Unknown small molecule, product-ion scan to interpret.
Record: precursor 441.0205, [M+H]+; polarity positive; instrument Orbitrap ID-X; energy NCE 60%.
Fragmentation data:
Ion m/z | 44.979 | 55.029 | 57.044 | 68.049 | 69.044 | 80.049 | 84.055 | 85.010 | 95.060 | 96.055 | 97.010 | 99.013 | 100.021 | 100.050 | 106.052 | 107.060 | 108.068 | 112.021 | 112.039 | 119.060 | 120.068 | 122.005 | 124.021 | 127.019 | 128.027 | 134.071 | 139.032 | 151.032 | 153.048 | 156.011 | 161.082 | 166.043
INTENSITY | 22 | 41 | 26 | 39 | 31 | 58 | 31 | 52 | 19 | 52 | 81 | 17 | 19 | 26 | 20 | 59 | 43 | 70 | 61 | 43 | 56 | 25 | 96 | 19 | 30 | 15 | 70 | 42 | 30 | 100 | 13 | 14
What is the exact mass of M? 440.0144. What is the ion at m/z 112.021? C5H6NS+. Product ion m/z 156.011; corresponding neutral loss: C7H7N7O2S2. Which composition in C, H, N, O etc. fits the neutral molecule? C13H12N8O4S3. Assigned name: Ceftezole. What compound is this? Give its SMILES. O=C(Cn1cnnn1)NC1C(=O)N2C(C(=O)O)=C(CSc3nncs3)CSC12.
